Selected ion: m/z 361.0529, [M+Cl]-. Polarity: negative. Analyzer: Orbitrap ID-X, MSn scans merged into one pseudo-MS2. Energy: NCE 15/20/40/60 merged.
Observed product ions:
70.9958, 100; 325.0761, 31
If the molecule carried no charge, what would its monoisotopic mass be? 326.0837
m/z 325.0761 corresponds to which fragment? C16H13N4O2S-
What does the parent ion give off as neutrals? ClH (hydrogen chloride) to 325.0761
Molecular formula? C16H14N4O2S
Detected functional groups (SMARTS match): amide, benzene ring, pyridine
Annotated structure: Cc1nnsc1C(=O)NCc1cccc(Oc2ccccn2)c1
